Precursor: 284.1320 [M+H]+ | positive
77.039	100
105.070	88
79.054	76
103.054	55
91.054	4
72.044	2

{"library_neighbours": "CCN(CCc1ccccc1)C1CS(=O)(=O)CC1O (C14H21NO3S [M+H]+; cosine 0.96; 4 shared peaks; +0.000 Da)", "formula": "C14H21NO3S", "smiles": "Cc1ccc(S(=O)(=O)CC(=O)NCC(C)C)cc1C", "instrument": "Bruker timsTOF Pro 2", "collision_energy": "60 eV", "ccs": "168.4"}
